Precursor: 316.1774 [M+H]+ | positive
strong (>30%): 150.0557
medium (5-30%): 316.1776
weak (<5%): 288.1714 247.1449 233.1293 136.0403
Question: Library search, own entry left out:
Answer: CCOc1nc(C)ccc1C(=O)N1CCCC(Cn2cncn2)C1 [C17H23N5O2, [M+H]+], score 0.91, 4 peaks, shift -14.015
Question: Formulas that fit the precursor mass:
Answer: C16H21N5O2 (+1.9 ppm), C11H21F4N5O (+6.0 ppm), C15H25NO6 (+6.1 ppm), C11H19F2N9 (-9.6 ppm); 24 CHNOPSFCl formulas within 10 ppm
Question: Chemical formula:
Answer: C16H21N5O2
Question: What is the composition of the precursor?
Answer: C16H22N5O2+
Question: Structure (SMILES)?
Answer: COc1nc(C)ccc1C(=O)N1CCCC(Cn2ccnn2)C1
Question: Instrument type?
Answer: Bruker timsTOF Pro 2
Question: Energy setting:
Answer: 20 eV
Question: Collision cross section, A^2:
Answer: 166.5
